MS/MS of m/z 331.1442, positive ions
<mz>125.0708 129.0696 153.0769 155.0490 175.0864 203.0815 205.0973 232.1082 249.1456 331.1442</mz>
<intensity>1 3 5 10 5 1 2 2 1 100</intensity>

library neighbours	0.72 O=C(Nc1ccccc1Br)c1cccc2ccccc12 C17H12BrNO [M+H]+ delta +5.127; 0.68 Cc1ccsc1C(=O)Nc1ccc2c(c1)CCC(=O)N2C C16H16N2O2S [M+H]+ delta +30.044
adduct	[M+H]+
formula	C21H18N2O2
fragments	175.0864 C10H11N2O+, 155.0490 C11H7O+, 129.0696 C10H9+
groups	amide; lactam; benzene ring
smiles	CN1C(=O)CCc2cc(NC(=O)c3cccc4ccccc34)ccc21
instrument	Orbitrap ID-X
collision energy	NCE 20%
